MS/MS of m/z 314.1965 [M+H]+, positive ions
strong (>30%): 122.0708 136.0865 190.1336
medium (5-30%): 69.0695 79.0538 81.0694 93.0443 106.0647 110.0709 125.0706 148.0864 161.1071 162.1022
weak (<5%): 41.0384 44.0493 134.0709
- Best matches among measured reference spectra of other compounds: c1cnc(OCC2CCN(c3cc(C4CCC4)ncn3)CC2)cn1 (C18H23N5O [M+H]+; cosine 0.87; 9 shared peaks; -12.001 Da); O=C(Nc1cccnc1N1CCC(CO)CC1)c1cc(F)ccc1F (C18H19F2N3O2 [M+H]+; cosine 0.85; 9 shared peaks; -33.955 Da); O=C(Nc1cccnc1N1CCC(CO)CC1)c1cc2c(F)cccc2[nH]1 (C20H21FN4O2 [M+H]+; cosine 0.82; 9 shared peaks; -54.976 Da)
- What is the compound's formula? C17H23N5O
- Resolved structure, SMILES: Cc1cc(N2CCC(COc3ncnc(C)c3C)CC2)ncn1
- Instrument: Orbitrap ID-X
- Energy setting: NCE 60
